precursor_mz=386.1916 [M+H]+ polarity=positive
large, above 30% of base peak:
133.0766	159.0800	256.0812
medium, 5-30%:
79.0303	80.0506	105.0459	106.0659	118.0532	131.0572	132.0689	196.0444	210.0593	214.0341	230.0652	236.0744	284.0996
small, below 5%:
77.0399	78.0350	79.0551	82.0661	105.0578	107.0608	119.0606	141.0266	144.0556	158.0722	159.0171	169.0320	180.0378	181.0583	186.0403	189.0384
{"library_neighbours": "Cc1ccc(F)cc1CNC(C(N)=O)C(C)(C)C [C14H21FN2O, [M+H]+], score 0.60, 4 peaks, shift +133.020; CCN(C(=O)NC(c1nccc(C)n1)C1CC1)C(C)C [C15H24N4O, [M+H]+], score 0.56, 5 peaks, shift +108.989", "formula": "C16H22F3N7O", "fragments": "256.0812 C10H9F3N5+, 236.0744 C10H8F2N5+, 230.0652 C8H7F3N5+, 214.0341 C7H3F3N5+, 107.0608 C6H7N2+, 82.0661 C5H8N+", "smiles": "CC(C)NC(=O)CN1CCCN(c2ccc3nnc(C(F)(F)F)n3n2)CC1", "instrument": "Bruker timsTOF Pro 2", "collision_energy": "60 eV", "ccs": "182.2"}
